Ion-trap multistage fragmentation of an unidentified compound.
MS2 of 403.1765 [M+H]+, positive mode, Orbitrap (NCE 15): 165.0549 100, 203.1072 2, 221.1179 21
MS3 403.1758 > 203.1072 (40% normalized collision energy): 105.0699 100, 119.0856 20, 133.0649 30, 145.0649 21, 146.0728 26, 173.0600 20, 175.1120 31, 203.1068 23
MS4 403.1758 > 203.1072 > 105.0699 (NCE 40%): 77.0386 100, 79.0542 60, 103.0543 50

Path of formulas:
C22H27O7+ -(C9H12O5)-> C13H15O2+ -(C5H6O2)-> C8H9+
formula: C22H26O7
class: Azaphilones
smiles: CCCC1=CC2=C(CO1)C(=O)C(C)(O)C(OC(=O)c1c(C)cc(OC)cc1O)C2
